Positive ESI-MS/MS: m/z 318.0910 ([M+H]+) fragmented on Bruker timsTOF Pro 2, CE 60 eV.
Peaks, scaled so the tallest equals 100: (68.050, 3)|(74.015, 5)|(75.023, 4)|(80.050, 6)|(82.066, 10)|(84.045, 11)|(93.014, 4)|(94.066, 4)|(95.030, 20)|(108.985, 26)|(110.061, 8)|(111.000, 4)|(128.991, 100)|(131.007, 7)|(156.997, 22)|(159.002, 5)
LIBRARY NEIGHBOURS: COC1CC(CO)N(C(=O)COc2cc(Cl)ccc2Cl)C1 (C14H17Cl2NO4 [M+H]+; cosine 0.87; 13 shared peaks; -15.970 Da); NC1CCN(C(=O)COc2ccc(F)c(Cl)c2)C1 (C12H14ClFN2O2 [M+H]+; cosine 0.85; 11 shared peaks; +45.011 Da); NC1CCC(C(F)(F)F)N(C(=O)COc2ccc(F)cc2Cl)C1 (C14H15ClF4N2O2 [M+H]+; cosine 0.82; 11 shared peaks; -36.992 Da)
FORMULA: C14H17ClFNO4
GROUPS: amide, alcohol, methoxy, benzene ring, pyrrolidine, aryl fluoride, aryl chloride
SMILES: COC1CC(CO)N(C(=O)COc2ccc(F)c(Cl)c2)C1
